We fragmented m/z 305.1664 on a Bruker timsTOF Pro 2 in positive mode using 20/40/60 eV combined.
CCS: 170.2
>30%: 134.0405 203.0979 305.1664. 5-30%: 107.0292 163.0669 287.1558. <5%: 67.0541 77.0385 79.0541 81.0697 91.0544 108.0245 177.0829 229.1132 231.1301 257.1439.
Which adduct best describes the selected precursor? [M+H]+. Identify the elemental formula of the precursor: C17H22FN2O2+. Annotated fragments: 203.0979 C12H12FN2+, 134.0405 C8H5FN+, 107.0292 C7H4F+. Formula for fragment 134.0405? C8H5FN+. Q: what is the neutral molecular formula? C17H21FN2O2. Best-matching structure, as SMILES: N#Cc1ccc(F)c(CN2CCCC2C2COCCC2O)c1.
